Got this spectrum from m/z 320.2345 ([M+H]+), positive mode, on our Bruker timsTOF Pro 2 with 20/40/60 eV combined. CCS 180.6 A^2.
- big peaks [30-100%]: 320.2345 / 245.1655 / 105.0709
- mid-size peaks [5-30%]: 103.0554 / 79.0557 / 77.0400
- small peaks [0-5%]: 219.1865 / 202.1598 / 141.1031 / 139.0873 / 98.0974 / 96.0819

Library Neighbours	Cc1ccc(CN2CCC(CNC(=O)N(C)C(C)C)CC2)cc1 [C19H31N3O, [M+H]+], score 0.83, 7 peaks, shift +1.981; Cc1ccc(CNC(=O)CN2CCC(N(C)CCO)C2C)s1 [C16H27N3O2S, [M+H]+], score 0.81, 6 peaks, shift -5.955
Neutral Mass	319.2260
Formula	C18H29N3O2
Precursor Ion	C18H30N3O2+
Rdbe	6
Name	3-[(2R)-2-hydroxypropyl]-1-({1-[(4-methylphenyl)methyl]piperidin-4-yl}methyl)urea
Smiles	Cc1ccc(CN2CCC(CNC(=O)NCC(C)O)CC2)cc1
